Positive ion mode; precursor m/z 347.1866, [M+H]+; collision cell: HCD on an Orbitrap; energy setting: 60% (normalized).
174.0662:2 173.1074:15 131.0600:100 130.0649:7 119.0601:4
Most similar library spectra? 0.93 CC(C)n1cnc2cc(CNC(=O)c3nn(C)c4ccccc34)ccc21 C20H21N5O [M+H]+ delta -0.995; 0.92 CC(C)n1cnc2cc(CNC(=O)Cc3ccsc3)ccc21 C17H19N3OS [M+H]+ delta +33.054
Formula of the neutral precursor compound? C21H22N4O
Can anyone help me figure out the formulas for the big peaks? 173.1074 C11H13N2+, 131.0600 C8H7N2+, 130.0649 C9H8N+
Hallmark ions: 130.0649 = indolylmethyl (quinolinium)
Write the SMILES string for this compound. c1cc(CNC(=O)Cc2c[nH]c3ccccc23)cc2ncn(C(C)C)c12
Give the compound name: 2-(1H-INDOL-3-YL)-N-{[1-(PROPAN-2-YL)-1H-1,3-BENZODIAZOL-5-YL]METHYL}ACETAMIDE
